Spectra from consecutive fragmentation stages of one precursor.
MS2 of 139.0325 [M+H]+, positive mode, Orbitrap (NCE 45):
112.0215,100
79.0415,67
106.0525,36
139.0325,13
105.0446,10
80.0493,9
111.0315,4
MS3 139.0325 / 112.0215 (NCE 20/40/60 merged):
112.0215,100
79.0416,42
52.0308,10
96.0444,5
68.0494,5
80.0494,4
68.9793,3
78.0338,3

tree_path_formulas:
C6H7N2S+, minus CHN gives C5H6NS+
{"formula": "C6H6N2S", "class": "Organoheterocyclic compounds / Pyridines and derivatives", "name": "Thioisonicotinamide", "smiles": "NC(=S)c1ccncc1"}
